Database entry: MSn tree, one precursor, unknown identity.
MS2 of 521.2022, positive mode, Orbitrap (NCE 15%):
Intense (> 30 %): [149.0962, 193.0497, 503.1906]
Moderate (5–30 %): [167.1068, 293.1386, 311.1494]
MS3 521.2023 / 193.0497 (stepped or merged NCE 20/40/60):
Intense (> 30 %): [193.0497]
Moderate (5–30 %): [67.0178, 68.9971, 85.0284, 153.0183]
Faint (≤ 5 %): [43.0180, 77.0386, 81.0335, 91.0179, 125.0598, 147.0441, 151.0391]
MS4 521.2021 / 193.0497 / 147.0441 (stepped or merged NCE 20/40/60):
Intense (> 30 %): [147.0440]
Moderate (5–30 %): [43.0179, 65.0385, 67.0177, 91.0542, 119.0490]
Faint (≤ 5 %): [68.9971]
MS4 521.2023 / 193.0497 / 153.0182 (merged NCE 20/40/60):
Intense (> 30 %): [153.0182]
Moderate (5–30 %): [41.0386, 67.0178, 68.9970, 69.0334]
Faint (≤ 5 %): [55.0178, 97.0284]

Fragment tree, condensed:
C26H33O11+, minus C16H24O7 gives C10H9O4+, minus CH2O2 gives C9H7O2+
C26H33O11+, minus C16H24O7 gives C10H9O4+, minus C3H4 gives C7H5O4+
Q: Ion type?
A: [M+H]+
Q: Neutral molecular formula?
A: C26H32O11
Q: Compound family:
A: Saccharolipids
Q: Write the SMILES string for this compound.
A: Cc1cc(=O)c2c(O)cc(OC3OC(COC(=O)C4=CCC(C(C)(C)O)CC4)C(O)C(O)C3O)cc2o1
Q: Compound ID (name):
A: cypellocarpin C
